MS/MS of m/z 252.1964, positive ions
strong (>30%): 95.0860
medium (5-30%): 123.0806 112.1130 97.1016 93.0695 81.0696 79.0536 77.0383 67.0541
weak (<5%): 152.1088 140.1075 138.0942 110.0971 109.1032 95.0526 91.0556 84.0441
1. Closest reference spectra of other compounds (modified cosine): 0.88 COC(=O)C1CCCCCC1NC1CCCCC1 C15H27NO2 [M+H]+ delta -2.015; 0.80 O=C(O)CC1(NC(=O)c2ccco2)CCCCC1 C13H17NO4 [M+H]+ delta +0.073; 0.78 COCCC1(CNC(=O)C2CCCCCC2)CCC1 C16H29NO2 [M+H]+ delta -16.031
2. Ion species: [M+H]+
3. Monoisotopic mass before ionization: 251.1885
4. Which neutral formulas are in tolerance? C8H25N7S (-0.4 ppm), C12H26FNO3 (-2.2 ppm), C15H25NO2 (+2.4 ppm), C8H22FN7O (+8.5 ppm); 5 CHNOPSFCl formulas within 10 ppm
5. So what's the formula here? C15H25NO2
6. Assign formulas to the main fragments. 112.1130 C7H14N+, 95.0860 C7H11+, 93.0695 C7H9+, 81.0696 C6H9+, 67.0541 C5H7+
7. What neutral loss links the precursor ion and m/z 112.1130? C8H12O2
8. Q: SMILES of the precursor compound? O=C(CC1=CCCCC1)NCC1CCCC(O)C1
9. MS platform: Bruker timsTOF Pro 2
10. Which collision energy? 40 eV
11. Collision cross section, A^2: 163.0
